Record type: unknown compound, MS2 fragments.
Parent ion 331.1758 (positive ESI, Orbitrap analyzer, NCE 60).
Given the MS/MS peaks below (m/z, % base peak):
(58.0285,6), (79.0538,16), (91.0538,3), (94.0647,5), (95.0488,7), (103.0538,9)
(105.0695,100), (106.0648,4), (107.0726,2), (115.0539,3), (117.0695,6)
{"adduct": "[M+H]+", "precursor_ion": "C17H23N4O3+", "diagnostic_ions": "91.0538 = benzyl/tropylium", "formula": "C17H22N4O3", "smiles": "CC(NC(=O)Cn1cc(C2(O)CCOCC2)nn1)c1ccccc1"}
